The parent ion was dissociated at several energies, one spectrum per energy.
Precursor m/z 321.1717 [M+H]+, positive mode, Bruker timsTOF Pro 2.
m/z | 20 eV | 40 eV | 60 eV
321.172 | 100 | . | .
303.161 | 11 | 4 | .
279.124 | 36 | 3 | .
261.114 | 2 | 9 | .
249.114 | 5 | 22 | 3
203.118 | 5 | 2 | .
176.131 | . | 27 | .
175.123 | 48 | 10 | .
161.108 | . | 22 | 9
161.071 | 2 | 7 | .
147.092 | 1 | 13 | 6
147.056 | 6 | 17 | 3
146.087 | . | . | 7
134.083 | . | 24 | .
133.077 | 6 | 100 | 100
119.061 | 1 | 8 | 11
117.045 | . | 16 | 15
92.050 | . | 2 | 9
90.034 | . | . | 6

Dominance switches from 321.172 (C19H21N4O+) to 133.077 (C8H9N2+) across the collision energy range.
Formula: C19H20N4O
Smiles: Cc1nc(C(=O)N2c3ccccc3N(C)CCC2C)ccc1C#N
